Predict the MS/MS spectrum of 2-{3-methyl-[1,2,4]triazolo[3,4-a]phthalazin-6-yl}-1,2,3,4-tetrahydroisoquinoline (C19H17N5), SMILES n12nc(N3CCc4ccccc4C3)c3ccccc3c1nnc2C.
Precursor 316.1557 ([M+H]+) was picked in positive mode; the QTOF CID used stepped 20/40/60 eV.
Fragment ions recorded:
strong (>30%): 316.1576
medium (5-30%): 212.0940 185.0829 132.0813 130.0660 117.0595 115.0550 105.0707
weak (<5%): 247.1241 232.1001 230.0972 144.0575 103.0548 89.0395
Ion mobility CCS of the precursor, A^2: 175.5
